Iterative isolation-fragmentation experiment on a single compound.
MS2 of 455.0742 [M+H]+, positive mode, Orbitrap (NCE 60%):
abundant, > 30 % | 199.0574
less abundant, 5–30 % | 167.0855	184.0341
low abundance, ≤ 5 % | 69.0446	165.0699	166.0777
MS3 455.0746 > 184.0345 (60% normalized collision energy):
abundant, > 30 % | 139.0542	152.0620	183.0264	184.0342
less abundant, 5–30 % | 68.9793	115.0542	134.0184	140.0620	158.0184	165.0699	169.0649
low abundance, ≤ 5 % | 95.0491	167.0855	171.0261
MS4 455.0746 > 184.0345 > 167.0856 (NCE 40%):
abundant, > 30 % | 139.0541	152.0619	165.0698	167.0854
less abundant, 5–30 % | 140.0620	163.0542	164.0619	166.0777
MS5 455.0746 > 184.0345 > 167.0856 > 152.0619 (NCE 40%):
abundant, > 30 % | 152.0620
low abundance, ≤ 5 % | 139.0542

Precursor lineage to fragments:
C24H21Cl2N2OS+ -(C12H13Cl2N2O)-> C12H8S+
FORMULA	C24H20Cl2N2OS
NAME	Fenticonazole
SMILES	c1cccc(Sc2ccc(COC(Cn3ccnc3)c3ccc(Cl)cc3Cl)cc2)c1
